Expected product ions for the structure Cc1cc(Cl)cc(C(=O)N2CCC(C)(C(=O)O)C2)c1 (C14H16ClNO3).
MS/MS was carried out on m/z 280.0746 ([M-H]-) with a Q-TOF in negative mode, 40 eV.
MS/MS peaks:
Tall [over 30%]	125.0160 [C7H6Cl-], 236.0849 [C13H15ClNO-]
Medium [5 to 30%]	238.0776
Short [up to 5%]	110.0625 [C6H8NO-], 168.0211 [C8H7ClNO-]
